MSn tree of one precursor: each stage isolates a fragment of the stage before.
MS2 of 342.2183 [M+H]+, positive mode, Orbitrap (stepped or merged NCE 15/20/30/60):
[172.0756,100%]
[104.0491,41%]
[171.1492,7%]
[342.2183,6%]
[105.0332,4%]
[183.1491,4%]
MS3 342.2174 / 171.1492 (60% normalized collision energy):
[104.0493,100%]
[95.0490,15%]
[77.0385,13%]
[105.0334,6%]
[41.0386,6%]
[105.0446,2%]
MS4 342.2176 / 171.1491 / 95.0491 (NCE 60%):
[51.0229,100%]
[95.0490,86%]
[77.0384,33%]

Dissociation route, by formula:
C20H28N3O2+, minus C11H9NO gives C9H19N2O+, minus C3H12N2 gives C6H7O+
Q: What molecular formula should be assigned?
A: C20H27N3O2
Q: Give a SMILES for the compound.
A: Cc1nc(-c2ccccc2)oc1CN1CCN(CC2CCCO2)CC1
